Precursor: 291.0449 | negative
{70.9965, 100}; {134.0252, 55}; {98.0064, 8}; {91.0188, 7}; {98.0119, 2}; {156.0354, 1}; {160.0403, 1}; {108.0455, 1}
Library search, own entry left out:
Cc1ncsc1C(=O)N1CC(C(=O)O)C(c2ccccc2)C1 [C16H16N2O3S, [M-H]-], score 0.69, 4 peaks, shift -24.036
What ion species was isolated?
[M-H]-
Formula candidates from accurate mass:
C13H12N2O4S (+1.4 ppm), C6H18ClN4O3PS (-1.4 ppm), C12H14ClFO5 (+2.7 ppm), C16H8F4O (+3.6 ppm), C7H14F2N2O6S (-6.5 ppm); 64 CHNOPSFCl formulas within 10 ppm
State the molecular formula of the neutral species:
C13H12N2O4S
Propose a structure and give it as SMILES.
Cc1ncsc1C(=O)Nc1cccc(OCC(=O)O)c1
Which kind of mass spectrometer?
Bruker timsTOF Pro 2
Energy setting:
60 eV
CCS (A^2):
166.9
